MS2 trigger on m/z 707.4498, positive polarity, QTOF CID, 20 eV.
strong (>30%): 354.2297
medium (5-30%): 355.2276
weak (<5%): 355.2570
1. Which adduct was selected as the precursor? [2M+H]+
2. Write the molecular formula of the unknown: C20H27N5O
